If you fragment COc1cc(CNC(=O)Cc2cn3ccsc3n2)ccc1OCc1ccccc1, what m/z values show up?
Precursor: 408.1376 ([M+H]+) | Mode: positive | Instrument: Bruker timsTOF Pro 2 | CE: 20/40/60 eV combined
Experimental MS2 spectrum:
tall, over 30%: m/z 91.0544 [C7H7+]
medium, 5 to 30%: m/z 195.0810 [C14H11O+] 227.1073 [C15H15O2+] 408.1380 [C22H22N3O3S+]
short, up to 5%: m/z 137.0174 [C6H5N2S+]
CCS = 204.0
